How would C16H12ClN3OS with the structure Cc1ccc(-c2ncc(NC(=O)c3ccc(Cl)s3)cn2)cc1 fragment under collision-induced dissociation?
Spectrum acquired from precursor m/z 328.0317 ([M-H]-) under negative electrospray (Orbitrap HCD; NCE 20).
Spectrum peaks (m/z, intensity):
above 30% of base peak: m/z 328.0315 [C16H11ClN3OS-]
5-30%: m/z 116.9565 [C4H2ClS-]
below 5%: m/z 210.0666 [C12H8N3O-]	292.0544 [C16H10N3OS-]
